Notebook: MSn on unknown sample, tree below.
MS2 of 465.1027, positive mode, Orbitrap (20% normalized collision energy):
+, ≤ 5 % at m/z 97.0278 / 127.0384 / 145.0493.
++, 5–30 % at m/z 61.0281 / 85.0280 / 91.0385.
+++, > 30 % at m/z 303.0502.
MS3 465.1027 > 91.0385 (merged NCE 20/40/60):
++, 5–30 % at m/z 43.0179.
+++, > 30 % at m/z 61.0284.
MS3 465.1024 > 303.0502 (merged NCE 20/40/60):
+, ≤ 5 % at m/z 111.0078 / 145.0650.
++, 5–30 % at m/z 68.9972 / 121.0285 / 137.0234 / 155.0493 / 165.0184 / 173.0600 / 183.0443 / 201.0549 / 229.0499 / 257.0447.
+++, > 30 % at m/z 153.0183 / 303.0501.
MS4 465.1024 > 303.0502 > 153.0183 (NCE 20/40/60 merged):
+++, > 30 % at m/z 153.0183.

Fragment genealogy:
C21H21O12+ -(C18H14O9)-> C3H7O3+
C21H21O12+ -(C6H10O5)-> C15H11O7+
Question: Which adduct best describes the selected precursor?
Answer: [M+H]+
Question: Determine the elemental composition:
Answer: C21H20O12
Question: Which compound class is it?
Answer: Flavonoid glycosides
Question: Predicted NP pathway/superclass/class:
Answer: Shikimates and Phenylpropanoids / Flavonoids
Question: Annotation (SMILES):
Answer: O=c1c(OC2OC(CO)C(O)C(O)C2O)c(-c2ccc(O)c(O)c2)oc2cc(O)cc(O)c12
Question: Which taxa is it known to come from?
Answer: Hypericum perforatum, Malus pumila, Malus domestica and others
